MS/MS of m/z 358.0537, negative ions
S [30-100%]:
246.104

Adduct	[M+Cl]-
Neutral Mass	323.0837
Candidate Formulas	C16H19ClNO2P (+0.3 ppm), C10H18ClF4N3S (-1.0 ppm), C15H15ClFN3O2 (+1.9 ppm), C15H17NO5S (+4.8 ppm); 33 CHNOPSFCl formulas within 5 ppm
Formula	C15H15ClFN3O2
Fragments	246.104 C13H13FN3O-
Groups	urea, benzene ring, aryl fluoride, aryl chloride
Smiles	c1c(C2CC2NC(=O)NCc2cc(C)on2)ccc(Cl)c1F
Instrument	Orbitrap ID-X
Collision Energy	NCE 20%
